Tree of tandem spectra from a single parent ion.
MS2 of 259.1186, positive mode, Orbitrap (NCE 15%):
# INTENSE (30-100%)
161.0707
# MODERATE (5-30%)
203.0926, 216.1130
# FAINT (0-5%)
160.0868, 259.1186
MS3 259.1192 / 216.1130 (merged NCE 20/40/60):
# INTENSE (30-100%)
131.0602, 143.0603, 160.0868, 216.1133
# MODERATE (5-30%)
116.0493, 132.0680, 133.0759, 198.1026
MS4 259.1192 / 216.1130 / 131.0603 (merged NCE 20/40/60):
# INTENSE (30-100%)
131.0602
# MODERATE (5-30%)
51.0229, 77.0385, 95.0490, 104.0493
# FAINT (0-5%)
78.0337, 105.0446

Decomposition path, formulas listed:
C13H15N4O2+, minus CHNO gives C12H14N3O+, minus C4H7NO gives C8H7N2+
Adduct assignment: [M+H]+. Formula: C13H14N4O2. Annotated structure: CCc1nc(CNc2cccc3c2C(=O)NC3)no1.
